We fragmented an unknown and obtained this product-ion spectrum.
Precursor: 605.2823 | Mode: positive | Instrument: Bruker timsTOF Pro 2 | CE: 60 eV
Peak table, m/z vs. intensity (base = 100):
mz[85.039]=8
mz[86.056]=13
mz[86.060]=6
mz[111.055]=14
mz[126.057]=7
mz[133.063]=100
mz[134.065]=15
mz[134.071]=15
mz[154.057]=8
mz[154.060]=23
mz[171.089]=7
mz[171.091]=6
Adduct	[2M+H]+
Formula	C15H18N4O3
Rdbe	9
Groups	amide; phenol; methoxy; benzene ring
Smiles	O=C(NC1CCc2c(O)cccc21)c1cn(CCOC)nn1
